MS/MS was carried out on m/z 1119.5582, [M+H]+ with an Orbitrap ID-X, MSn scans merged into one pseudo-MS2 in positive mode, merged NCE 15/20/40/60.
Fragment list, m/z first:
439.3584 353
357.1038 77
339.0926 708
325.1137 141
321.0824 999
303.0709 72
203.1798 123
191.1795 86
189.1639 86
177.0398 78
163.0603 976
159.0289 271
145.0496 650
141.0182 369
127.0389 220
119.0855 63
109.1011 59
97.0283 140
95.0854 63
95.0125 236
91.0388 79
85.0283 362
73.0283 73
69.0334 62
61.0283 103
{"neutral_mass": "1118.5509", "formula": "C54H86O24", "fragments": "163.0603 C6H11O5+; 159.0289 C6H7O5+; 145.0496 C6H9O4+; 141.0182 C6H5O4+; 85.0283 C4H5O2+", "rdbe": "12", "smiles": "CC1(C)CCC2(C(=O)OC3OC(CO)C(O)C(O)C3O)CCC3(C)C(=CCC4C5(C)CCC(OC6OC(C(=O)O)C(OC7OC(CO)C(O)C(O)C7O)C(OC7OC(CO)C(O)C(O)C7O)C6O)C(C)(C)C5CCC43C)C2C1"}
